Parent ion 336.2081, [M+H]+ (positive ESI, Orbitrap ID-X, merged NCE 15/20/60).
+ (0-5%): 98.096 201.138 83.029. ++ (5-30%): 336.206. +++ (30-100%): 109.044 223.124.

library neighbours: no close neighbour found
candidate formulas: C18H26FN3O2 (-0.2 ppm), C8H24F3N9O2 (+0.9 ppm), C20H30ClNO (-2.3 ppm), C13H26F5N3O (+3.6 ppm); 10 CHNOPSFCl formulas within 5 ppm
formula: C18H26FN3O2
diagnostic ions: 109.044 = fluorobenzyl
rdbe: 7
smiles: CCC(CC)NC(=O)NCC1CC(=O)N(Cc2ccc(F)cc2)C1
